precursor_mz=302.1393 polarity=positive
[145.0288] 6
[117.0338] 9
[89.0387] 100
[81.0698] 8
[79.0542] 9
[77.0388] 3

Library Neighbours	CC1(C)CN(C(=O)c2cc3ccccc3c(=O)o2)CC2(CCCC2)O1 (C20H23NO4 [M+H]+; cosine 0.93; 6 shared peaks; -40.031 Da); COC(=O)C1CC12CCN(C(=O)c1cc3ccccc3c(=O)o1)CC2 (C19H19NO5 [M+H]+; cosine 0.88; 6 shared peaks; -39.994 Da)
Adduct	[M+H]+
Candidate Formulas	C12H22F3NO2S (-1.0 ppm), C9H21ClFN5O3 (+1.1 ppm), C17H19NO4 (+2.0 ppm), C14H23NO4S (-9.2 ppm); 32 CHNOPSFCl formulas within 10 ppm
Formula	C17H19NO4
Diagnostic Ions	77.0388 = phenyl
Smiles	COC1(C(C)NC(=O)c2cc3ccccc3c(=O)o2)CCC1
Instrument	Bruker timsTOF Pro 2
Collision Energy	60 eV
Ccs	172.4
